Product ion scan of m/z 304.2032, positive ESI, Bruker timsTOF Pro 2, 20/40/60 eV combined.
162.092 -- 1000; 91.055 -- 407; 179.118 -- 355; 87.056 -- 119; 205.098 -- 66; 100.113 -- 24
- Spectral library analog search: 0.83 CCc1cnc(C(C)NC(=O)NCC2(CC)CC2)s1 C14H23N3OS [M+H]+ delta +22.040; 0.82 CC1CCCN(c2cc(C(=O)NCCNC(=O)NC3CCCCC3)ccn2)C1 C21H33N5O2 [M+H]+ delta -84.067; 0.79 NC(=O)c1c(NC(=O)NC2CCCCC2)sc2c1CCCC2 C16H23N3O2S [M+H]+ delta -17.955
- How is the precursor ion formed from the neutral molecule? [M+H]+
- Deduce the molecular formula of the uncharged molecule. C17H25N3O2
- SMILES: CC1CCCC1NC(=O)NCCNC(=O)Cc1ccccc1
- Which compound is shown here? N-(2-{[(2-methylcyclopentyl)carbamoyl]amino}ethyl)-2-phenylacetamide
